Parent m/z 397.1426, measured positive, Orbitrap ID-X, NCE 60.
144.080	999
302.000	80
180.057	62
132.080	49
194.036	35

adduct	[M+H]+
formula	C21H21ClN4O2
rdbe	13
smiles	Cc1cc2cc(CNC(=O)NC3CC(=O)N(c4ccc(Cl)cc4)C3)ccc2[nH]1
